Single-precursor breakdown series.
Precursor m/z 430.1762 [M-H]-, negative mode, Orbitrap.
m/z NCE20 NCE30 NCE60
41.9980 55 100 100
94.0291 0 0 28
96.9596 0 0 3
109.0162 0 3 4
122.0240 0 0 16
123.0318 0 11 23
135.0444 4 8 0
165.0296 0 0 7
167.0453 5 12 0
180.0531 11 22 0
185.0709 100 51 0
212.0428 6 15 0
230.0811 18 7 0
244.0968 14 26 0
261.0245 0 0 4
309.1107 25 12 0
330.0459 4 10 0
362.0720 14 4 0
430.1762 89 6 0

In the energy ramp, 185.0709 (C11H9N2O-) starts as the base peak and 41.9980 (CNO-) ends as it.
fragments	244.0968 C14H14NO3-, 230.0811 C13H12NO3-, 185.0709 C11H9N2O-, 180.0531 C8H8N2O3-, 167.0453 C7H7N2O3-, 123.0318 C6H5NO2-, 122.0240 C6H4NO2-, 94.0291 C5H4NO-
formula	C25H25N3O4
smiles	COc1cccc(COc2cn(C)c(C(=O)NCCc3c[nH]c4ccccc34)cc2=O)c1
